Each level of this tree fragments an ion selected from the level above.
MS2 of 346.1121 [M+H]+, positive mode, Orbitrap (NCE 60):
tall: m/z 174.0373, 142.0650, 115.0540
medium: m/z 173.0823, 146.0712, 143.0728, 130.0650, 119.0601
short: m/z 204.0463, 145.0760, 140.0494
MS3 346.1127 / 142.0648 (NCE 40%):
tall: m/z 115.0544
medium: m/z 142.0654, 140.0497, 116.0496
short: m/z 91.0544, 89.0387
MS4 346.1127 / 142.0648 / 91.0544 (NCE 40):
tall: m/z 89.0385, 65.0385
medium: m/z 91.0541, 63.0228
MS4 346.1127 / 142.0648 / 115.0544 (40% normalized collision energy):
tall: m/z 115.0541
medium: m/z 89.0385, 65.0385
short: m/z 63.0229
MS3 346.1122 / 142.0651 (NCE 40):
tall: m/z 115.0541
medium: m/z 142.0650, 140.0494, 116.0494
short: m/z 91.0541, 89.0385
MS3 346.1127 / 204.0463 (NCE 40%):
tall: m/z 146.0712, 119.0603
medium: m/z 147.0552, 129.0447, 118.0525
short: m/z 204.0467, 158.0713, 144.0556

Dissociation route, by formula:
C19H16N5S+, minus C9H8N4S gives C10H8N+, minus C3HN gives C7H7+
C19H16N5S+, minus C9H8N4S gives C10H8N+, minus CHN gives C9H7+
C19H16N5S+, minus C10H8N gives C9H8N4S+
1. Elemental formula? C19H15N5S
2. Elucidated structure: Cn1c2ccccc2n2c(SCc3cnc4ccccc4c3)nnc12
